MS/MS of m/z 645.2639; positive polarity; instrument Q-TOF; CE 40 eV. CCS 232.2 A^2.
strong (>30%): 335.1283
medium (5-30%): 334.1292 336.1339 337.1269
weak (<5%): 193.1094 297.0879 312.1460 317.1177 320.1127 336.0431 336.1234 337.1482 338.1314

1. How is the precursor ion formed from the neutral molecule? [2M+Na]+
2. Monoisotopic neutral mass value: 311.1382
3. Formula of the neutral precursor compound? C16H17N5O2
4. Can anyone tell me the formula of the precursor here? C32H34N10NaO4+
5. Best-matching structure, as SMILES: Cc1cc(NC(=O)C2CCN(c3ccc(C#N)cn3)CC2)no1
6. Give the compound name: 1-(5-cyanopyridin-2-yl)-N-(5-methyl-1,2-oxazol-3-yl)piperidine-4-carboxamide
